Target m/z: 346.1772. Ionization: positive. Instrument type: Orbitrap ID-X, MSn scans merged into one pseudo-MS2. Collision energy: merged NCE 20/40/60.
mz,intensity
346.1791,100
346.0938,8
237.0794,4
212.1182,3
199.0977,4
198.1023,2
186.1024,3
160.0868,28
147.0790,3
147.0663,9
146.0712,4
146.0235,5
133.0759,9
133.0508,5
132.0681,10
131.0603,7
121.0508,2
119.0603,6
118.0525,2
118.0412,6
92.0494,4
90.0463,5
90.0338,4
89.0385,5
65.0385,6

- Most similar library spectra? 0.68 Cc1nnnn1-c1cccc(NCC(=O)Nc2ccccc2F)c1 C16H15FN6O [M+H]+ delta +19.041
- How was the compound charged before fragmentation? [M+H]+
- Possible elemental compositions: C19H19N7 (-0.8 ppm), C11H23N9O2S (+1.1 ppm), C17H28ClNO4 (-2.2 ppm), C10H25ClFN7O3 (+2.3 ppm), C16H25F2N3OS (+3.7 ppm); 25 CHNOPSFCl formulas within 5 ppm
- Write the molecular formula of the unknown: C19H19N7
- Structure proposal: Cn1c(N2CC3CN(c4nccc(C#N)n4)CC3C2)nc2ccccc21
